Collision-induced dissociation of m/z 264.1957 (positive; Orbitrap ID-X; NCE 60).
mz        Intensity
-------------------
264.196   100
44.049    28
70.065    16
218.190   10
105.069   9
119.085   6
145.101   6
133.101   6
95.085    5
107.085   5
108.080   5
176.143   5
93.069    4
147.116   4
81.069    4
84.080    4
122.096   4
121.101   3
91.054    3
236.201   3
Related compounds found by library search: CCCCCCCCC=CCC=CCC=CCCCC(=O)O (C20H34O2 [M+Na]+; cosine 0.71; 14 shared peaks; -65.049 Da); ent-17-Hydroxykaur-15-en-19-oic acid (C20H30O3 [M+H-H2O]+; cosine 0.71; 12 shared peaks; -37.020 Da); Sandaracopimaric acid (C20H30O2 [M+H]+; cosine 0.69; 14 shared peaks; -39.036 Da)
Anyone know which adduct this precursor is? [M+H]+
Monoisotopic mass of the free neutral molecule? 263.1885
Which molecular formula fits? C16H25NO2
Which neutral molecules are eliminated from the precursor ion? CH2O2 (formic acid (or H2O + CO)) to 218.190
Likely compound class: Indoles and derivatives
Putative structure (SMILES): CC(C)C1C2OC(=O)C1C1CCC3CN(C)C2C31C
Record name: Dendrobine
